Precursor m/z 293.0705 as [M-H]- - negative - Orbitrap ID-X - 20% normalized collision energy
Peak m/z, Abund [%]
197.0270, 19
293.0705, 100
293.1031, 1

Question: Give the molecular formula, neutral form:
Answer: C12H14N4O3S
Question: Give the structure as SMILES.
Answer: N(c1cnnn1C)S(=O)(=O)c1ccc2c(c1)CCCO2
